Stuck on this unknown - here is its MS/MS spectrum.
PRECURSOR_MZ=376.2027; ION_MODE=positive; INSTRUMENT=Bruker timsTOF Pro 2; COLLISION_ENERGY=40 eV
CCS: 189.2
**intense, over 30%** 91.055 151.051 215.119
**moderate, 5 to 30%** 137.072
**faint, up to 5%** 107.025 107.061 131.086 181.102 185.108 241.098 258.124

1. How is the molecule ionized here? [M+H]+
2. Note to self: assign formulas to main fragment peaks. 151.051 C7H7N2O2+; 137.072 C7H9N2O+; 91.055 C7H7+
3. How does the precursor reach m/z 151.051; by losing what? C16H19N
4. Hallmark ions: 91.055 = benzyl/tropylium
5. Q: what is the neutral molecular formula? C23H25N3O2
6. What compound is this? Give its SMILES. CC(Cc1ccccc1)N(Cc1ccccc1)C(=O)c1cn2c(n1)COCC2
